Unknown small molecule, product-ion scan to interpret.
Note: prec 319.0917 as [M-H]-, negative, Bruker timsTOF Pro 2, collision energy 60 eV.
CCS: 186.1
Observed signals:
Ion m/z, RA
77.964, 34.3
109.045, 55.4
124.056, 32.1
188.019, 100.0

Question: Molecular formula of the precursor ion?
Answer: C16H16FN2O2S-
Question: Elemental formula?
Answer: C16H17FN2O2S
Question: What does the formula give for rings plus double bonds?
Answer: 9
Question: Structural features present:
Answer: sulfonamide, benzene ring, pyridine, aryl fluoride
Question: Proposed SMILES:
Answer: Cc1cc(S(=O)(=O)NC2CCc3ncccc3C2)ccc1F
